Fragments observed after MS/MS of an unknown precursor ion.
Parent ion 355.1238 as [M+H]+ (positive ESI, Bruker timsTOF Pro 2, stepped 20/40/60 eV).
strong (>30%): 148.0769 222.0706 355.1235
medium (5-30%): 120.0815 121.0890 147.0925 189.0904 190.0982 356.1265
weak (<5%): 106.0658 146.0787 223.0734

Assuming [M+H]+, what neutral mass results? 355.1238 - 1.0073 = 354.1165 Da.
Accurate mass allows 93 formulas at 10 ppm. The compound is C18H18N4O2S (+4.2 ppm, 12 rings plus double bonds).
Explained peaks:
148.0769 C9H10NO+, loss of C9H9N3OS
147.0925 C9H11N2+, loss of C9H8N2O2S
121.0890 C8H11N+, loss of C10H8N3O2S
120.0815 C8H10N+, loss of C10H9N3O2S
106.0658 C7H8N+, loss of C11H11N3O2S
Fragment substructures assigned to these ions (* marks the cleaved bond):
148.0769 *C(=O)c1ccc(CC)nc1C
121.0890 *c1ccc(CC)nc1C
120.0815 *c1ccc(CC)nc1C
Note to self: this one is CCc1ccc(C(=O)Nc2nc(-c3ccc(OC)cc3)ns2)c(C)n1, C18H18N4O2S.
